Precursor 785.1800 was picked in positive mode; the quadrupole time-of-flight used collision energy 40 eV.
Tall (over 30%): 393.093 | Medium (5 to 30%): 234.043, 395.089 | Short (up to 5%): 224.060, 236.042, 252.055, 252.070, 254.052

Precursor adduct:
[2M+H]+
Formula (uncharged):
C18H15ClF2N4O2
Total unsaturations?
12
Elucidated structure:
COc1cc(F)c(NC(=O)c2nc(-n3nc(C)cc3C)ccc2Cl)cc1F
